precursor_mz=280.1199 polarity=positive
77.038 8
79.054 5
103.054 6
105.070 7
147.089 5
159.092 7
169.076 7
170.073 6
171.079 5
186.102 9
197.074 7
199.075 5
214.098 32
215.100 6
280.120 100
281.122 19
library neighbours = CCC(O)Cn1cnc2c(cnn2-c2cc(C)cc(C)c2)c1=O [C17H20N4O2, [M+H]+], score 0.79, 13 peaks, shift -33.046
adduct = [M+H]+
neutral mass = 279.1120
candidate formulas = C15H13N5O (+2.2 ppm), C13H18N3O2P (-3.7 ppm), C14H18ClN3O (-4.4 ppm), C11H21NO5S (-5.1 ppm); 19 CHNOPSFCl formulas within 10 ppm
formula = C15H13N5O
diagnostic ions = 77.038 = phenyl
smiles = Cc1cc(C)cc(-n2ncc3c(=O)n(CC#N)cnc32)c1
instrument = Bruker timsTOF Pro 2
collision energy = stepped 20/40/60 eV
ccs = 171.7
